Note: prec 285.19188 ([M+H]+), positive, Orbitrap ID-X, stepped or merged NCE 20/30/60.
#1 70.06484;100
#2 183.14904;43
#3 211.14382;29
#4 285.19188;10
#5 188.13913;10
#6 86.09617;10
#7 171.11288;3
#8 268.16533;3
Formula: C13H24N4O3
Diagnostic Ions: 86.09617 = leucine/isoleucine immonium, 70.06484 = pyrrolinium (proline/pyrrolidine immonium)
Class: Amino acids, peptides, and analogues
Smiles: CC(C)CC(NC(=O)C1CCCN1)C(=O)NCC(N)=O
Name: Melanostatin
Reported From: Streptomyces clavifer
